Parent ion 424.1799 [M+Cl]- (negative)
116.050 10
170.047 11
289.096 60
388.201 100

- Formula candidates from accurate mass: C15H29FN7O2P (+0.2 ppm), C24H27N3O2 (+0.4 ppm), C16H31N5O4S (+2.1 ppm), C15H34Cl2FN5O (-5.0 ppm); 33 CHNOPSFCl formulas within 5 ppm
- Formula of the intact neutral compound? C24H27N3O2
- Assigned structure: Cc1cccc(C(=O)Nc2c(C(=O)N3CCC(C)CC3)[nH]c3ccc(C)cc23)c1
- MS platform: Orbitrap ID-X
- Which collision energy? merged NCE 15/20/60
